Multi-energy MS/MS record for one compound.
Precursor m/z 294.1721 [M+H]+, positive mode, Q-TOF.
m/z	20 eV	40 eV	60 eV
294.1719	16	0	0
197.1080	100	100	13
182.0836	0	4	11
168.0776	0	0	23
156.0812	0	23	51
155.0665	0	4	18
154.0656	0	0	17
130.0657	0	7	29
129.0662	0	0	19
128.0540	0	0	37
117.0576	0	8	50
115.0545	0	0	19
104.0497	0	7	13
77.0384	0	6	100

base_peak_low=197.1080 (C13H13N2+); base_peak_high=77.0384 (C6H5+)
Q: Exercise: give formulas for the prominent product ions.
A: 197.1080 C13H13N2+, 182.0836 C12H10N2+, 154.0656 C11H8N+, 104.0497 C7H6N+, 77.0384 C6H5+
Q: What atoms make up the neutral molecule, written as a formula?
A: C17H19N5
Q: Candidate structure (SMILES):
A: Cc1nc(C)n(Cc2nn(-c3ccccc3)c3c2CCC3)n1
